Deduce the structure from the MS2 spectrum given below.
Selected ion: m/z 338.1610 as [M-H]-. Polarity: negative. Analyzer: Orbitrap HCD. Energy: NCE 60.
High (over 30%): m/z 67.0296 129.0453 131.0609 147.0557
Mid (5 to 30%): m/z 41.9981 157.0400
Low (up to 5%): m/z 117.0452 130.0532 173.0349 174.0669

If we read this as [M-H]-, the neutral should be 338.1610 + 1.0073 = 339.1683 Da.
Mass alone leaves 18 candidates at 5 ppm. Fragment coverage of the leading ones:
C13H22ClN9 -1.2 ppm, 64%
C16H20F3N5 +3.5 ppm, 63%
C18H21N5O2 -3.7 ppm, 100%
C9H23FN9O2P -4.0 ppm, 31%
C10H23ClFN9O -4.5 ppm, 32%
Under C18H21N5O2, m/z 41.9981 reads as CNO-; under C13H22ClN9 it has no valid formula.
Note: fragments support C18H21N5O2 best. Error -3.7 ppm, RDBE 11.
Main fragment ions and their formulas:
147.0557 C8H7N2O-, loss of C10H13N3O
131.0609 C8H7N2-, loss of C10H13N3O2
129.0453 C8H5N2-, loss of C10H15N3O2
67.0296 C3H3N2-, loss of C15H17N3O2
41.9981 CNO-, loss of C17H20N4O; cyanate
Taken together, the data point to O=C(Cc1c[nH]c2cccnc12)NC1CC(Cn2cccn2)CC1O (C18H21N5O2).
